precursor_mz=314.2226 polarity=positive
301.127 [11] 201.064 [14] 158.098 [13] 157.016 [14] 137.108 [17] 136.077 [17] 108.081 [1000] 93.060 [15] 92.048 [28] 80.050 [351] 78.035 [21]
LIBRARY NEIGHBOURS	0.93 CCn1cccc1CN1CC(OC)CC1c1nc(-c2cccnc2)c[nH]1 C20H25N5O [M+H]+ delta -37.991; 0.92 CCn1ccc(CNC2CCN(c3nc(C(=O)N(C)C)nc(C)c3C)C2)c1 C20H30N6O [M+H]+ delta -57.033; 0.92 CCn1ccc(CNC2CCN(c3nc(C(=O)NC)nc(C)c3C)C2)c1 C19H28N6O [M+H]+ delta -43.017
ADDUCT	[M+H]+
CANDIDATE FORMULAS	C19H27N3O (-0.3 ppm), C14H27F4N3 (+3.9 ppm), C17H32NO2P (-5.6 ppm), C18H32ClNO (-6.1 ppm), C13H29F2N3O3 (-7.6 ppm); 11 CHNOPSFCl formulas within 10 ppm
FORMULA	C19H27N3O
FRAGMENTS	108.081 C7H10N+, 80.050 C5H6N+
SMILES	CCC(Cc1ccccc1)NC(=O)N(C)Cc1ccn(CC)c1
NAME	3-[(1-ethyl-1H-pyrrol-3-yl)methyl]-3-methyl-1-(1-phenylbutan-2-yl)urea
INSTRUMENT	Bruker timsTOF Pro 2
COLLISION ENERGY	stepped 20/40/60 eV
CCS	260.8
